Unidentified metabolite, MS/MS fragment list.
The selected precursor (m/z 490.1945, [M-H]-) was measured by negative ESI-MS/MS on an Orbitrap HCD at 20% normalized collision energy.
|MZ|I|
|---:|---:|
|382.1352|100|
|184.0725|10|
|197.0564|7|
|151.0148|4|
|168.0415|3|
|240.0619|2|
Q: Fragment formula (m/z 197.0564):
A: C8H9N2O4-
Q: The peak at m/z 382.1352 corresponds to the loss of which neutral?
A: C7H8O
Q: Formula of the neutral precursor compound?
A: C22H29N5O8
Q: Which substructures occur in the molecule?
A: ester, amide, carbamate, benzene ring
Q: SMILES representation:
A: CCOC(=O)C=CC(=O)N(CC(N)=O)NC(=O)C(C)NC(=O)C(C)NC(=O)OCc1ccccc1
